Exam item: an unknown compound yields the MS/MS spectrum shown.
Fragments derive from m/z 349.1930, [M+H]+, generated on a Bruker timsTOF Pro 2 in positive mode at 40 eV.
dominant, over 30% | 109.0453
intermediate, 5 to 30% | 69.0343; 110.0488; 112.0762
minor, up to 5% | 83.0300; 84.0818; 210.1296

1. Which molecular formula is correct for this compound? C19H25FN2O3
2. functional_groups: amide, lactam, benzene ring, piperidine, aryl fluoride
3. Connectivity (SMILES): CC1CC(=O)NC(C(=O)N2CCC(OCc3ccc(F)cc3)CC2)C1
